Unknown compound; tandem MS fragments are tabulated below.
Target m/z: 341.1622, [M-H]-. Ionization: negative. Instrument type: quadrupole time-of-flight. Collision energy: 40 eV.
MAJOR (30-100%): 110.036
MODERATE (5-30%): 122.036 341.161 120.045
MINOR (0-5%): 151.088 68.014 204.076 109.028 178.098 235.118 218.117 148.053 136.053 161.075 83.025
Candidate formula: C18H22N4O3
Canonical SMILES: COc1ccc(CNC(=O)C2CCN(c3cc(O)ncn3)CC2)cc1
